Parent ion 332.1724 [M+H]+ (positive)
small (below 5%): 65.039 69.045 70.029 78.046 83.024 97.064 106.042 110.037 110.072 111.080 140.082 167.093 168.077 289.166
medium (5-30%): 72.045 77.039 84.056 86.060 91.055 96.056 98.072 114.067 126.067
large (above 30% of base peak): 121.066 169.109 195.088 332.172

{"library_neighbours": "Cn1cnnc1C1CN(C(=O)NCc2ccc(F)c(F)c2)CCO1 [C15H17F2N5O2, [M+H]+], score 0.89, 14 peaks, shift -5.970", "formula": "C16H21N5O3", "smiles": "COc1cccc(CNC(=O)N2CCOC(c3nncn3C)C2)c1", "instrument": "Bruker timsTOF Pro 2", "collision_energy": "stepped 20/40/60 eV", "ccs": "177.0"}
